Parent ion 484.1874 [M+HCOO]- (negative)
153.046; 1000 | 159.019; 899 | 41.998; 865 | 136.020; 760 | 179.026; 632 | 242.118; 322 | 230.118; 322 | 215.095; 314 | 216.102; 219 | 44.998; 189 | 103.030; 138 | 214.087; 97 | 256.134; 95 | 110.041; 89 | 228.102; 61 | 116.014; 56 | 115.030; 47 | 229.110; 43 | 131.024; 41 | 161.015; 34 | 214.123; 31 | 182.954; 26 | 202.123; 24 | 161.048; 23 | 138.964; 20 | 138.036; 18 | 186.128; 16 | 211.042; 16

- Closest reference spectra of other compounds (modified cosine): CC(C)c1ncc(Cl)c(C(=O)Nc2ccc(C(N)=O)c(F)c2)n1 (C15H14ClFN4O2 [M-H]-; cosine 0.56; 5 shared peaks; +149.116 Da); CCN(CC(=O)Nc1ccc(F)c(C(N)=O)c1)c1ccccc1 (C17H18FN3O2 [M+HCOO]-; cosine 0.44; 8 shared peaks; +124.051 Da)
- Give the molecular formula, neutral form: C24H26FN3O4
- Annotate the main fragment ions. 242.118 C15H16NO2-, 230.118 C14H16NO2-, 159.019 C8H3N2O2-, 136.020 C7H3FNO-, 41.998 CNO-
- Report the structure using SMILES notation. CC1c2cc3c(cc2C2(CCCC2)CN1C(=O)Nc1ccc(F)c(C(N)=O)c1)OCCO3
- Instrument: Orbitrap ID-X
- Which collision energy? NCE 60
